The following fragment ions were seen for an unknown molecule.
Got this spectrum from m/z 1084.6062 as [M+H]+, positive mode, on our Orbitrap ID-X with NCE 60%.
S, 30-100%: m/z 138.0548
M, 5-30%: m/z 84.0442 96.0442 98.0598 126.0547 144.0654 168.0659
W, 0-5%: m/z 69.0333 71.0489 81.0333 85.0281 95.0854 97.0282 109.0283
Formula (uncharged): C55H89NO20
Structural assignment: CC(=O)NC1C(OC2CCC3(C)C(CCC4(C)C3CC=C3C5CC(C)(C)CCC5(C(=O)OC5OCC(O)C(O)C5O)CCC34C)C2(C)C)OC(COC2OC(C)C(O)C(OC3OC(C)C(O)C(O)C3O)C2O)C(O)C1O
